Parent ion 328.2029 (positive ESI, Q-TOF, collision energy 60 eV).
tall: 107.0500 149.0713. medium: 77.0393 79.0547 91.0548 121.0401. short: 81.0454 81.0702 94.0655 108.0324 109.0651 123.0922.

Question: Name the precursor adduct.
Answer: [M+H]+
Question: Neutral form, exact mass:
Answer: 327.1947
Question: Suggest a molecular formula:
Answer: C19H25N3O2
Question: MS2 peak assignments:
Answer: 149.0713 C8H9N2O+; 107.0500 C7H7O+; 77.0393 C6H5+
Question: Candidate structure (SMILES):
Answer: CC(C)COc1ccccc1CNC(=O)c1cnn2c1CCCC2
